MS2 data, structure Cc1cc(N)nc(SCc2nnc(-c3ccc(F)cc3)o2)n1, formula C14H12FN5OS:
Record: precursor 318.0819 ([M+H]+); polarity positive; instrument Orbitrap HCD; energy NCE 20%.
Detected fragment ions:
m_z = np.array([123.0241, 123.0791, 154.0433, 179.0386, 180.0465, 182.0383, 197.0491, 285.1023, 318.0820])
relInt = np.array([2, 4, 81, 4, 2, 6, 28, 26, 100])
label = ["", "", "C6H8N3S+", "C7H7N4S+", "C7H8N4S+", "", "", "", "C14H13FN5OS+"]
